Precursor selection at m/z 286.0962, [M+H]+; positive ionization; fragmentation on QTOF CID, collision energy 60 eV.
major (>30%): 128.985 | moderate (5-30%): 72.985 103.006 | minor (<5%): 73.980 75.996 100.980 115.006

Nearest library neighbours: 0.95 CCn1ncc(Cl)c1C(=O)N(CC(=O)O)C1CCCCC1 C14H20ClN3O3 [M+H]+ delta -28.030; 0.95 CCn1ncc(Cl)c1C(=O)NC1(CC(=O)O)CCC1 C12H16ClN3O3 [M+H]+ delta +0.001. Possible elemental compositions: C8H17FN3O5P (-0.2 ppm), C7H13F2N5O5 (+1.6 ppm), C12H16ClN3O3 (+3.2 ppm), C15H12FN3O2 (-8.5 ppm); 29 CHNOPSFCl formulas within 10 ppm. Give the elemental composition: C12H16ClN3O3. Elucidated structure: CCn1ncc(Cl)c1C(=O)N(CC(=O)O)C1CCC1. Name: 2-[1-(4-chloro-1-ethyl-1H-pyrazol-5-yl)-N-cyclobutylformamido]acetic acid.
